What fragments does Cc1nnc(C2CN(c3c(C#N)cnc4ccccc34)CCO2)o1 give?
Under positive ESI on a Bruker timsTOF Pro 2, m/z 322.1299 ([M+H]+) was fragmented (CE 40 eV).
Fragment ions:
strong (>30%): 238.0982 [C14H12N3O+] 210.0674 [C12H8N3O+] 196.0880 [C12H10N3+] 196.0512 182.0720 [C11H8N3+] 169.0766 [C11H9N2+] 155.0612 [C10H7N2+]
medium (5-30%): 209.0873
